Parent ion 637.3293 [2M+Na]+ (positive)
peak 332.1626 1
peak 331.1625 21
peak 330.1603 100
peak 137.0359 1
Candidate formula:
C16H22FN3O2
Instrument:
Bruker timsTOF Pro 2
Which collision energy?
20/40/60 eV combined
Collision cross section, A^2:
246.3
